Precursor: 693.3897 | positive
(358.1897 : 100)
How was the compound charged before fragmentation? [2M+Na]+
Composition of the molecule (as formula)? C21H25N3O
Annotated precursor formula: C42H50N6NaO2+
Main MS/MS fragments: 358.1897 C21H25N3NaO+
Which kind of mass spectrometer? Bruker timsTOF Pro 2
CE: stepped 20/40/60 eV
CCS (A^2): 269.6
